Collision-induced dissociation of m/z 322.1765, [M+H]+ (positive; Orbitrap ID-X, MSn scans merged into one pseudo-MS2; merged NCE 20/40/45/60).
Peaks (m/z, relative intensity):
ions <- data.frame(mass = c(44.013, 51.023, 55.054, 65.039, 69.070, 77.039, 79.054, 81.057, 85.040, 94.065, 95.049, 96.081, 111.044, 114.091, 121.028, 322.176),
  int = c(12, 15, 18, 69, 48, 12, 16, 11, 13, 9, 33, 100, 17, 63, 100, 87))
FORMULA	C16H23N3O4
NAME	gabexate
SMILES	CCOC(=O)c1ccc(OC(=O)CCCCCN=C(N)N)cc1
